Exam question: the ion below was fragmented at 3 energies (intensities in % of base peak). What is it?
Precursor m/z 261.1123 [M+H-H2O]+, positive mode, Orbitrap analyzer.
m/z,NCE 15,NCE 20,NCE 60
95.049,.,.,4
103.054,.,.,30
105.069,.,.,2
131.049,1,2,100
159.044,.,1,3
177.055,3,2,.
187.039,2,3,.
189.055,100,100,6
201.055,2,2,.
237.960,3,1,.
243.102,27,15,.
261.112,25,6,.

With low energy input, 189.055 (C11H9O3+) is the prominent product ion; with high energy input, 131.049 (C9H7O+) is.
Write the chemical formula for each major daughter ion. 243.102 C15H15O3+, 189.055 C11H9O3+, 131.049 C9H7O+, 103.054 C8H7+. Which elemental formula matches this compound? C15H18O5. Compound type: Phenylpropanoids and polyketides / Coumarins and derivatives. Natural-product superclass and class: Shikimates and Phenylpropanoids > Coumarins > Simple coumarins. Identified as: Meranzin. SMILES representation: COc1ccc2ccc(=O)oc2c1CC(O)C(C)(C)O. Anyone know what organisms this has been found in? Murraya paniculata, Phebalium tuberculosum, Murraya gleniei and 5 more.
